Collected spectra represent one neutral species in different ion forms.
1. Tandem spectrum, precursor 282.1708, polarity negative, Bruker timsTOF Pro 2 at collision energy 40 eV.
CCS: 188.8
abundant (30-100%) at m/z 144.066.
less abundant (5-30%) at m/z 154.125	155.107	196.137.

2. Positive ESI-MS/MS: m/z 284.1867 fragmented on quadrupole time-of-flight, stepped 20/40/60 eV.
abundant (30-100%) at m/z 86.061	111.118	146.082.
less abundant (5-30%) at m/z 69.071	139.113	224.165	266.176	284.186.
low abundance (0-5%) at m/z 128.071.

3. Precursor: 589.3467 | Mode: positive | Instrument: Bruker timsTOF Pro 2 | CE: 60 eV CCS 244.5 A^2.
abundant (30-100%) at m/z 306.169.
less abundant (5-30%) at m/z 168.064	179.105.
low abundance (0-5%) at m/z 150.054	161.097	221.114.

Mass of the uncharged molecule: 283.1781 from 282.1708 as [M-H]-; 283.1794 from 284.1867 as [M+H]+; 283.1787 from 589.3467 as [2M+Na]+.
Question: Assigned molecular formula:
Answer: C15H25NO4
Question: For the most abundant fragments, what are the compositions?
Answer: from the [M+H]+ precursor, 266.176 C15H24NO3+, 146.082 C6H12NO3+, 111.118 C8H15+, 86.061 C4H8NO+, 69.071 C5H9+
Question: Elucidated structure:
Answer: CCC1CCC(C(=O)N2CCOCC2CC(=O)O)CC1
